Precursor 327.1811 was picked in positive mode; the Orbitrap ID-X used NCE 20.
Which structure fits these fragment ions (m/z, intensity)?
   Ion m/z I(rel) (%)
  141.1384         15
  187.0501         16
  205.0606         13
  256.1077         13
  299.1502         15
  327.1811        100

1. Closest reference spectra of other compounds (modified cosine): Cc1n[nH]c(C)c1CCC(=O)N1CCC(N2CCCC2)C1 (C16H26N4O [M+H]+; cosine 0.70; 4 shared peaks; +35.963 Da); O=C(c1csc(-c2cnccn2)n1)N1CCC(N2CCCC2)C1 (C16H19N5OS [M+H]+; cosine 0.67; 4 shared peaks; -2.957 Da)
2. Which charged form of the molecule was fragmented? [M+H]+
3. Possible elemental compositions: C13H23ClN8 (+1.2 ppm), C18H22N4O2 (-1.4 ppm), C11H19FN10O (+3.3 ppm), C15H28F2O3S (+3.4 ppm), C11H27FN6S2 (+4.8 ppm); 18 CHNOPSFCl formulas within 5 ppm
4. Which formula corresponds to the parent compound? C18H22N4O2
5. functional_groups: amide; tertiary amine; pyridine; pyrrolidine
6. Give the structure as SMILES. Cc1ccc2c(=O)c(C(=O)N3CCC(N4CCCC4)C3)c[nH]c2n1
